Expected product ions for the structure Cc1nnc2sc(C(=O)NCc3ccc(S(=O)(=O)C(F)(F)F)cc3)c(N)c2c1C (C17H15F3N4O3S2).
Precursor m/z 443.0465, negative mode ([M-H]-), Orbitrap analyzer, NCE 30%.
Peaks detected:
abundant [30-100%]: [178.044 / 263.994]
less abundant [5-30%]: [194.999 / 443.044]
